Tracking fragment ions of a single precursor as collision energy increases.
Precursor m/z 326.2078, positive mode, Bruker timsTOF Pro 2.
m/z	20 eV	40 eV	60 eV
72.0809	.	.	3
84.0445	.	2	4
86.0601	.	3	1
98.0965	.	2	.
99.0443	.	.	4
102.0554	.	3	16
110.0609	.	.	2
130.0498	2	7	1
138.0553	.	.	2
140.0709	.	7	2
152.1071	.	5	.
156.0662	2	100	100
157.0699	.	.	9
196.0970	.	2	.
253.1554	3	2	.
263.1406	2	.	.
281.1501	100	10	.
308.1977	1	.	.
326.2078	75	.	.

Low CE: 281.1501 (C14H21N2O4+) most intense. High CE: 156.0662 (C7H10NO3+) most intense.
- Identify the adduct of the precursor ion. [M+H]+
- Identify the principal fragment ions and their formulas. 281.1501 C14H21N2O4+, 156.0662 C7H10NO3+, 102.0554 C4H8NO2+
- Molecular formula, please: C16H27N3O4
- Chemical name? 2-[1-(1-cyclopentyl-5-oxopyrrolidin-3-yl)-N-[2-(dimethylamino)ethyl]formamido]acetic acid
- Structure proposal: C1(N2CC(C(=O)N(CCN(C)C)CC(=O)O)CC2=O)CCCC1
